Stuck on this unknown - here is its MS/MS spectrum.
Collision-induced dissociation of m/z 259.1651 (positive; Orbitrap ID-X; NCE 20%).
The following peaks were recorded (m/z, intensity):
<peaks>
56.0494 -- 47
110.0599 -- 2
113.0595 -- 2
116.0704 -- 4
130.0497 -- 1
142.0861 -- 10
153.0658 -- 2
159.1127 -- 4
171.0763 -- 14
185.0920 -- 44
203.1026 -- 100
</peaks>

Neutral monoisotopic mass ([M+H]+): 259.1651 - 1.0073 = 258.1578 Da
Tolerance 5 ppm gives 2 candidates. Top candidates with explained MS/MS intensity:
C12H22N2O4 -0.5 ppm, 99%
C13H23FN2S +4.7 ppm, 20%
Peak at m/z 203.1026: consistent with C8H15N2O4+ from C12H22N2O4, impossible for C13H23FN2S.
Fragment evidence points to C12H22N2O4; deviation -0.5 ppm, 3 rings plus double bonds.
Explaining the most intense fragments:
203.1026 C8H15N2O4+, loss of butene (C4H8)
185.0920 C8H13N2O3+, loss of C4H10O
171.0763 C7H11N2O3+, loss of C5H12O
159.1127 C7H15N2O2+, loss of a Boc group, as isobutene + CO2 (C5H8O2)
142.0861 C7H12NO2+, loss of C5H11NO2
116.0704 C5H10NO2+, loss of C7H13NO2
56.0494 C3H6N+, loss of C9H17NO4
The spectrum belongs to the C12H22N2O4 compound COC(=O)C1CN(C(=O)OC(C)(C)C)CCC1N.
